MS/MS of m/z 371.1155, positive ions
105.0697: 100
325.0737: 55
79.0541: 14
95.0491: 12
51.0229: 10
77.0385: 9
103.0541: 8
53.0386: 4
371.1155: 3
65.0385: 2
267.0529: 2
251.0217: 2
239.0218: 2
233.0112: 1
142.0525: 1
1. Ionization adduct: [M+H]+
2. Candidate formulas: C15H24F2O4S2 (-0.5 ppm), C20H19ClN2O3 (-0.5 ppm), C15H28Cl2N2S2 (+3.0 ppm); 64 CHNOPSFCl formulas within 5 ppm
3. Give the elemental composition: C20H19ClN2O3
4. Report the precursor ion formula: C20H20ClN2O3+
5. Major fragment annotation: 325.0737 C18H14ClN2O2+, 105.0697 C8H9+, 103.0541 C8H7+, 79.0541 C6H7+, 77.0385 C6H5+
6. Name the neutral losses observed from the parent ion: C2H6O (ethanol) to 325.0737
7. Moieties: ester, benzene ring, pyridine, aryl chloride
8. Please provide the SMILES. CCOC(=O)c1c(NCc2ccc(C)cc2)c2ccc(Cl)cc2[nH]c1=O
9. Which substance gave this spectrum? ETHYL 7-CHLORO-4-{[(4-METHYLPHENYL)METHYL]AMINO}-2-OXO-1,2-DIHYDROQUINOLINE-3-CARBOXYLATE
10. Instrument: Orbitrap ID-X, MSn scans merged into one pseudo-MS2
11. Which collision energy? merged NCE 20/30/40/60
